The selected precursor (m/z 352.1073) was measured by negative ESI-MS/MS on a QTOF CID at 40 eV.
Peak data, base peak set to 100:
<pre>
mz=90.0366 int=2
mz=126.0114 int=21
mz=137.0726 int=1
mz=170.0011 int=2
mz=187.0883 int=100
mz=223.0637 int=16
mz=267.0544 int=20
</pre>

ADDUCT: [M-H]-
FORMULA: C16H20ClN3O4
SMILES: CC(C)NC(=O)N1CCCC1C(=O)Nc1ccc(Cl)c(C(=O)O)c1
